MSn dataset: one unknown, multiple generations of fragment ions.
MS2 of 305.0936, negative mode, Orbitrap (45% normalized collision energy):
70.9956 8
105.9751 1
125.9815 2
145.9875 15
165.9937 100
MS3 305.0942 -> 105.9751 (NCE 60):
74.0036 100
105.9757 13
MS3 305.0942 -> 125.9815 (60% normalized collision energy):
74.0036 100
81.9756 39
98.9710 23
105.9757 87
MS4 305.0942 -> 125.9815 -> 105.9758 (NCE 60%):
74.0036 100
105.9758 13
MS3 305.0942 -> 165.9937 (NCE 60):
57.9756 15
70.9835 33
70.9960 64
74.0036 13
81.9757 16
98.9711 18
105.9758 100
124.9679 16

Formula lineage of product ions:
C13H16F3N2OS- -(C8H16F3NO)-> C5NS-
C13H16F3N2OS- -(C8H15F2NO)-> C5HFNS- -(FH)-> C5NS-
C13H16F3N2OS- -(C8H13NO)-> C5H3F3NS-
ADDUCT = [M-H]-
FORMULA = C13H17F3N2OS
SMILES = FC(F)(F)c1csc(CC(=O)NCC2(CC)CCC2)n1
